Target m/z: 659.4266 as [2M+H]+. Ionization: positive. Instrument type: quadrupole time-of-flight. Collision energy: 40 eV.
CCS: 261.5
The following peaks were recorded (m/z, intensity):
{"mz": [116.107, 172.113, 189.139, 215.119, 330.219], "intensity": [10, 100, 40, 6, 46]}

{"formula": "C19H27N3O2", "fragments": "330.219 C19H28N3O2+; 215.119 C13H15N2O+; 189.139 C12H17N2+; 172.113 C12H14N+; 116.107 C6H14NO+", "smiles": "CCc1cccc2c(CCNC(=O)NC3CCC(O)CC3)c[nH]c12", "name": "3-[2-(7-ethyl-1H-indol-3-yl)ethyl]-1-(4-hydroxycyclohexyl)urea"}
